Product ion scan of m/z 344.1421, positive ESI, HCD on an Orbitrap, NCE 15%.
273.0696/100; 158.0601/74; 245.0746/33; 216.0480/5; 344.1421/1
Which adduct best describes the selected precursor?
[M+H]+
What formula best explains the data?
C18H21N3O2S
Molecular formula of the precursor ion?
C18H22N3O2S+
Peak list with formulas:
273.0696 C14H13N2O2S+, 245.0746 C13H13N2OS+, 216.0480 C12H10NOS+, 158.0601 C10H8NO+
Suggested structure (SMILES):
Cc1cccc2cc(C(=O)N3CSCC3C(=O)NCC3CC3)[nH]c12
